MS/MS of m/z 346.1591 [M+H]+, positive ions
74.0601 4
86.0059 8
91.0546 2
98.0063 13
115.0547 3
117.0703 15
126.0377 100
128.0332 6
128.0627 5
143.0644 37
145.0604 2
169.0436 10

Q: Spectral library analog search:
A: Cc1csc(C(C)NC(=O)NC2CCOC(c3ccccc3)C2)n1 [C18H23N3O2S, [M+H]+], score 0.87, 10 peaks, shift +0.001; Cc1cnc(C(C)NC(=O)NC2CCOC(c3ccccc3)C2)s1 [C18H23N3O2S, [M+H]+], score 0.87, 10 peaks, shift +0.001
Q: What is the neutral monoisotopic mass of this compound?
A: 345.1511
Q: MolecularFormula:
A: C18H23N3O2S
Q: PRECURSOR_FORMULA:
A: C18H24N3O2S+
Q: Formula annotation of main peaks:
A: 143.0644 C6H11N2S+, 126.0377 C6H8NS+, 117.0703 C9H9+
Q: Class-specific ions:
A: 91.0546 = benzyl/tropylium
Q: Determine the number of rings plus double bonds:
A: 9
Q: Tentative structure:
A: CCC(NC(=O)NC1CCOC(c2ccccc2)C1)c1nccs1
Q: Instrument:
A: Bruker timsTOF Pro 2
Q: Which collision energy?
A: 20/40/60 eV combined
Q: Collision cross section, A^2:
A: 187.0
